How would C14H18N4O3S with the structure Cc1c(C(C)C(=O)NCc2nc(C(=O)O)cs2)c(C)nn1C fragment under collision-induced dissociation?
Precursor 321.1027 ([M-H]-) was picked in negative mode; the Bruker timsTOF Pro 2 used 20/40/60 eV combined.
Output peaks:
Strong (> 30 %)	277.1127 [C13H17N4OS-]	113.0176 [C4H5N2S-]
Medium (5–30 %)	321.1029 [C14H17N4O3S-]	236.0864
Weak (≤ 5 %)	243.1251	70.9836
